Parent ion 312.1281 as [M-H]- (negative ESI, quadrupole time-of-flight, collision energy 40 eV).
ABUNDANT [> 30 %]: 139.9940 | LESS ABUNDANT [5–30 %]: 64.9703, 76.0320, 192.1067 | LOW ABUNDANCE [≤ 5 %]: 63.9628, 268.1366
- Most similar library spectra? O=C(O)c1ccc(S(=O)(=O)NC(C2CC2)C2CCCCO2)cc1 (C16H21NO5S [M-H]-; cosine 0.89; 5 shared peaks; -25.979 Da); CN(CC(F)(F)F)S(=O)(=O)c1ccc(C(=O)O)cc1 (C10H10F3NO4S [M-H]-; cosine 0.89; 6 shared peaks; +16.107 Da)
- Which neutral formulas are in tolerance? C12H24FNO5S (-1.7 ppm), C15H23NO4S (+1.9 ppm), C8H18ClF2N9 (+3.8 ppm), C12H21F2NO6 (+5.4 ppm), C15H20FNO5 (+9.0 ppm); 32 CHNOPSFCl formulas within 10 ppm
- Formula: C15H23NO4S
- Fragment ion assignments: 192.1067 C8H18NO2S-, 139.9940 C6H4O2S-, 76.0320 C6H4-, 64.9703 HO2S-, 63.9628 O2S-
- What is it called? 4-[bis(2-methylpropyl)sulfamoyl]benzoic acid
- What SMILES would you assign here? CC(C)CN(CC(C)C)S(=O)(=O)c1ccc(C(=O)O)cc1
